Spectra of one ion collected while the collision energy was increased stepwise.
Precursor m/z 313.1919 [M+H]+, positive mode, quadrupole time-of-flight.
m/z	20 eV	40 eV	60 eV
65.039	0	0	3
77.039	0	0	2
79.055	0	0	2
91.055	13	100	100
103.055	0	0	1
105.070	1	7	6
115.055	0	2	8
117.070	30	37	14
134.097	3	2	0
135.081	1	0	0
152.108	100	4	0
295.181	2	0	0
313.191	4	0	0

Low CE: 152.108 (C9H14NO+) most intense. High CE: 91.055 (C7H7+) most intense.
{"fragments": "152.108 C9H14NO+; 117.070 C9H9+; 91.055 C7H7+", "formula": "C19H24N2O2", "smiles": "O=C(NCCCc1ccccc1)NC(CO)Cc1ccccc1"}
